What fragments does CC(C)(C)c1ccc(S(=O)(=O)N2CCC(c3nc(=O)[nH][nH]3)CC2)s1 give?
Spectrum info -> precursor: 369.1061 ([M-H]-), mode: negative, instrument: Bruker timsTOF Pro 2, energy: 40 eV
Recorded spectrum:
strong (>30%): 139.059 [C8H11S-] 218.031 [C8H12NO2S2-]
medium (5-30%): 138.067 [C6H8N3O-] 203.020 369.108 [C15H21N4O3S2-]
weak (<5%): 77.966 [NO2S-] 165.078 [C7H9N4O-] 167.093 313.107
CCS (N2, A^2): 180.6
